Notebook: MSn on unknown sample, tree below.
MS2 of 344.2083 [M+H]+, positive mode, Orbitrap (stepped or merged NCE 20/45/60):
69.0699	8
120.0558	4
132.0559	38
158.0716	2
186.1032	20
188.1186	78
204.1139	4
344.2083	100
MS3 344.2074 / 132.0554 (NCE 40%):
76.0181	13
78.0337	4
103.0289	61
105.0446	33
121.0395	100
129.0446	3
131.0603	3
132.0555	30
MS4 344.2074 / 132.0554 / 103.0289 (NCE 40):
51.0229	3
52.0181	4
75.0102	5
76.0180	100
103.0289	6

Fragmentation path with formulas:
C18H26N5O2+, minus C11H20N2O2 gives C7H6N3+, minus CH3N gives C6H3N2+
Formula: C18H25N5O2
Smiles: C1CCCN(c2cc(-c3noc(C(=O)N(C)CCCC)n3)ccn2)C1
Name: N-BUTYL-N-METHYL-3-[2-(PIPERIDIN-1-YL)PYRIDIN-4-YL]-1,2,4-OXADIAZOLE-5-CARBOXAMIDE
